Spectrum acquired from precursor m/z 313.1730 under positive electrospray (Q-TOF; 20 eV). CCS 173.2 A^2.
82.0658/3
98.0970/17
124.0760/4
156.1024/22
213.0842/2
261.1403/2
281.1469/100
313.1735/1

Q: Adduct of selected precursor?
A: [M+H]+
Q: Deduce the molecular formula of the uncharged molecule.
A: C16H22F2N2O2
Q: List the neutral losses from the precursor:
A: CH4O (methanol) to 281.1469
Q: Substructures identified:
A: methoxy, urea, benzene ring, piperidine
Q: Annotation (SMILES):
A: COC1(C)CCN(C(=O)NC(c2ccccc2)C(F)F)CC1
Q: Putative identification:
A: N-(2,2-difluoro-1-phenylethyl)-4-methoxy-4-methylpiperidine-1-carboxamide
